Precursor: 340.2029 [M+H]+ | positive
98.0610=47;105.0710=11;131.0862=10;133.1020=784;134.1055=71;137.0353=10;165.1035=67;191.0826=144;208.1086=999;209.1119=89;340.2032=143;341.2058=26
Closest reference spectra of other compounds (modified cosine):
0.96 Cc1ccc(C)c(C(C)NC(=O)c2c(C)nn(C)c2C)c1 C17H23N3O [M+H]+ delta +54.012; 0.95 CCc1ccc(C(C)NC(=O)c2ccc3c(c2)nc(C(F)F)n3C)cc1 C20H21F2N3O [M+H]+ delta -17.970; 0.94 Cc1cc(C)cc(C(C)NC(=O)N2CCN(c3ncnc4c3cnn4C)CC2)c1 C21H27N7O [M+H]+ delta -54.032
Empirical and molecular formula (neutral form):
C20H25N3O2
List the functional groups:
amide; benzene ring; pyrrolidine
Structural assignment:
Cc1cccc(C(C)NC(=O)c2c[nH]c(C(=O)N3CCCC3)c2)c1C
Name:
N-[1-(2,3-dimethylphenyl)ethyl]-5-(pyrrolidine-1-carbonyl)-1H-pyrrole-3-carboxamide
Which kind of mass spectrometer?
Bruker timsTOF Pro 2
CE:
20 eV
Collision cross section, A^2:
192.2
